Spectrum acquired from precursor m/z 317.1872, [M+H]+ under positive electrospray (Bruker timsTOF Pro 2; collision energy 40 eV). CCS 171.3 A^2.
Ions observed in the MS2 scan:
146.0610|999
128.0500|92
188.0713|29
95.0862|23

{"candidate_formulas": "C12H26F2N2O5 (-3.3 ppm), C9H26FN6O3P (+3.5 ppm), C18H24N2O3 (+3.9 ppm), C16H26F2N2S (+4.6 ppm); 26 CHNOPSFCl formulas within 10 ppm", "formula": "C18H24N2O3", "fragments": "146.0610 C9H8NO+; 128.0500 C9H6N+", "smiles": "CCC1(NC(=O)CC2CC(=O)Nc3ccccc32)CCOCC1"}
